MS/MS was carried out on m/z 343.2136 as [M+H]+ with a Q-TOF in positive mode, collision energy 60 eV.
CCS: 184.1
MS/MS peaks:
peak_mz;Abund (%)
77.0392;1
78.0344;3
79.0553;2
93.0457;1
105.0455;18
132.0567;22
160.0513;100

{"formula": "C19H26N4O2", "groups": "amide, pyrazole, pyrimidine", "smiles": "CCOC1CC(N(C)C(=O)c2cnn3ccc(C)nc23)C12CCCC2"}
